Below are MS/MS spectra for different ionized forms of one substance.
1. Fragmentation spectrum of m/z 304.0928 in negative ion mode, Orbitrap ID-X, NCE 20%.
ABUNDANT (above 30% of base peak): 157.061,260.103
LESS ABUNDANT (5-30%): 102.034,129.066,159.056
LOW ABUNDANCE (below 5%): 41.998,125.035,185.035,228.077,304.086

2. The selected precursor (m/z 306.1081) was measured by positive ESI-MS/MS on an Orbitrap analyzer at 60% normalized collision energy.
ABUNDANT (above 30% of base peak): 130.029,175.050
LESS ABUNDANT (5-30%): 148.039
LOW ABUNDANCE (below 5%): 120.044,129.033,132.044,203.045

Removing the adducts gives 305.1001 from 304.0928 as [M-H]-; 305.1008 from 306.1081 as [M+H]+.
FORMULA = C14H15N3O5
FRAGMENTS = from the [M-H]- precursor, 260.103 C13H14N3O3-; 159.056 C9H7N2O-
SMILES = COCCNC(=O)Cn1nc(C(=O)O)c2ccccc2c1=O
